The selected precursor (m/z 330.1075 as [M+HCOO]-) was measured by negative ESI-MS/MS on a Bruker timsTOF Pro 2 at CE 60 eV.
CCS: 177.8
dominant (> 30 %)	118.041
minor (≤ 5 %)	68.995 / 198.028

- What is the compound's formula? C13H14F3N3O
- Contained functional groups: alcohol; nitrile; pyridine; trifluoromethyl
- Exam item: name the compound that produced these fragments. 4-[4-hydroxy-4-(trifluoromethyl)azepan-1-yl]pyridine-3-carbonitrile
- SMILES: N#Cc1cnccc1N1CCCC(O)(C(F)(F)F)CC1
